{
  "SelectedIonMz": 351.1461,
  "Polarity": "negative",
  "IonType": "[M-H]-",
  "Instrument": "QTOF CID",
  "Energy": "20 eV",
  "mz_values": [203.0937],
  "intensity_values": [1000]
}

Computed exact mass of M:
352.1535
Formulas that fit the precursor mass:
C19H20N4O3 (-0.5 ppm), C11H22ClFN8O2 (-1.3 ppm), C16H29FO3S2 (-2.4 ppm), C14H20F4N4O2 (+3.2 ppm), C9H21ClF4N8 (+5.7 ppm); 57 CHNOPSFCl formulas within 10 ppm
Formula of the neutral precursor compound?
C19H20N4O3
Assign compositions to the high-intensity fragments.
203.0937 C10H11N4O-
Unsaturation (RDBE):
12
Output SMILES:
CC(C)n1ncc2cc(C(=O)NCC(C(=O)O)c3ccccc3)cnc21
